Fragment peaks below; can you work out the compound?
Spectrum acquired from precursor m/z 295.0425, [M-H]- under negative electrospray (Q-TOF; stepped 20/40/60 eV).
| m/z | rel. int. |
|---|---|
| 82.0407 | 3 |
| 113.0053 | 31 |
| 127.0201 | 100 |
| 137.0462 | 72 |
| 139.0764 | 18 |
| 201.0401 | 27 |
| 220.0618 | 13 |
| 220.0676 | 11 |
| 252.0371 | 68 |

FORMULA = C12H13ClN4OS
NAME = 2-(3-{[(4-chlorophenyl)methyl]sulfanyl}-5-methyl-4H-1,2,4-triazol-4-yl)acetamide
SMILES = Cc1nnc(SCc2ccc(Cl)cc2)n1CC(N)=O
